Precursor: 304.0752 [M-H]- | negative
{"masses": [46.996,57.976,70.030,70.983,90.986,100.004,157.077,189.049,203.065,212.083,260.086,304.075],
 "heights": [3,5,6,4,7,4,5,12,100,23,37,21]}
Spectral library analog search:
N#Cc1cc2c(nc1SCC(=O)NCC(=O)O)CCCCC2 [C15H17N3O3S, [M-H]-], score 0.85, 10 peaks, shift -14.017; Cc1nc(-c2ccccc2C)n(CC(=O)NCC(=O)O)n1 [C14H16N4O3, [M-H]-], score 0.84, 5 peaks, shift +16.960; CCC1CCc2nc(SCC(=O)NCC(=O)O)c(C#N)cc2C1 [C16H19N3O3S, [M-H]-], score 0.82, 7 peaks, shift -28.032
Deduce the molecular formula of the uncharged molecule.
C14H15N3O3S
Interpreted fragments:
260.086 C13H14N3OS-; 203.065 C11H11N2S-; 189.049 C10H9N2S-
Proposed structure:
Nc1c(C(=O)NCC(=O)O)sc2nc3c(cc12)CCCC3
Instrument:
Orbitrap ID-X, MSn scans merged into one pseudo-MS2
CE:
stepped or merged NCE 20/30/40/60
